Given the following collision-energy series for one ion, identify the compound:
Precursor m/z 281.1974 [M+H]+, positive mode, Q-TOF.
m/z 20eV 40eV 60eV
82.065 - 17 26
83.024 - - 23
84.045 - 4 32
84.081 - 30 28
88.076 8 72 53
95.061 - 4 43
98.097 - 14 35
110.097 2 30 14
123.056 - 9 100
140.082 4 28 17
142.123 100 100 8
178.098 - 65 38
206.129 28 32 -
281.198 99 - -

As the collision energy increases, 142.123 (C8H16NO+) gives way to 123.056 (C6H7N2O+) as the dominant ion.
Which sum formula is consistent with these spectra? C14H24N4O2
Inferred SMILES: COCCN1CCC(Nc2nc(C)cc(OC)n2)CC1
